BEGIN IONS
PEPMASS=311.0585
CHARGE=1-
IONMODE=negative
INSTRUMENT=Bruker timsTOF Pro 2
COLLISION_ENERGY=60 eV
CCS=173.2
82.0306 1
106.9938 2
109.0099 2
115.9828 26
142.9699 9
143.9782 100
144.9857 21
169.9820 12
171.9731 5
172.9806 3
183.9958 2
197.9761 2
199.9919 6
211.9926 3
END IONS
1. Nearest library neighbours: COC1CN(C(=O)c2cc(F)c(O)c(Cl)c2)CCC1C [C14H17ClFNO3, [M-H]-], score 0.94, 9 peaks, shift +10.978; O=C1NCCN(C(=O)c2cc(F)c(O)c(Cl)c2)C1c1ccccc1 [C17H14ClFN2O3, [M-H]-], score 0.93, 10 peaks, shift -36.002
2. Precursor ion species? [M-H]-
3. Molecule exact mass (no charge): 312.0677
4. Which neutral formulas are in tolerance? C14H14ClFN2O3 (-6.2 ppm), C11H5FN10O (+8.3 ppm), C15H14F2O3S (+8.3 ppm); 73 CHNOPSFCl formulas within 10 ppm
5. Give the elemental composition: C14H14ClFN2O3
6. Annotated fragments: 144.9857 C6H3ClFO-, 143.9782 C6H2ClFO-, 115.9828 C5H2ClF-
7. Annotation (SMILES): c1(C(=O)N2CCN(C3CC3)C(=O)C2)cc(F)c(O)c(Cl)c1
8. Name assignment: 4-(3-chloro-5-fluoro-4-hydroxybenzoyl)-1-cyclopropylpiperazin-2-one
